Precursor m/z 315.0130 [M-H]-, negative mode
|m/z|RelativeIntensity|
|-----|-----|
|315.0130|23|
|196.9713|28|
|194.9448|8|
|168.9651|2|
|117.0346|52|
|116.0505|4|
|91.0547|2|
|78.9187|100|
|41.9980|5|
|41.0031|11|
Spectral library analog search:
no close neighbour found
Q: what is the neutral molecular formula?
C15H13BrN2O
Predicted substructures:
amide, benzene ring, aryl bromide
Deduced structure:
O=C(Cc1ccccc1)NN=Cc1ccc(Br)cc1
Which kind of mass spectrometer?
Orbitrap ID-X, MSn scans merged into one pseudo-MS2
CE:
stepped or merged NCE 20/30/40/60
